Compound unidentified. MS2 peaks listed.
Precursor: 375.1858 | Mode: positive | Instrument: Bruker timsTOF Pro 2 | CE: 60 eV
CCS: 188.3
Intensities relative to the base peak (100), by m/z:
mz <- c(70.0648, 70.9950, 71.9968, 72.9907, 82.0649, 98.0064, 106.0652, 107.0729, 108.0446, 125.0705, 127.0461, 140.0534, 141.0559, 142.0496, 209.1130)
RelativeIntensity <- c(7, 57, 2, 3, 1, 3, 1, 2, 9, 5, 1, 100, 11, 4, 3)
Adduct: [M+H]+
Formula: C19H26N4O2S
Smiles: CC(=O)NCc1cc(OC2CCN(Cc3csc(C(C)C)n3)C2)ccn1
